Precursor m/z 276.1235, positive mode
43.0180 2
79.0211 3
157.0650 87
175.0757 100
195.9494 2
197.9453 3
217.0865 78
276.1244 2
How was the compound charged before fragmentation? [M+NH4]+. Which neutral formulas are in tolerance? C15H14O4 (+1.8 ppm), C13H16F2OS (+2.6 ppm), C16H10N4 (-3.4 ppm); 12 CHNOPSFCl formulas within 5 ppm. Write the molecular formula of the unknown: C15H14O4. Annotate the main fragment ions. 217.0865 C13H13O3+; 175.0757 C11H11O2+; 157.0650 C11H9O+. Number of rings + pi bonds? 9. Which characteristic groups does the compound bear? ester, benzene ring. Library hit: Acetomenaphthone. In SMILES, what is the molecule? CC(=O)Oc1cc(C)c(OC(C)=O)c2ccccc12. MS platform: Orbitrap ID-X. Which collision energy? NCE 20.
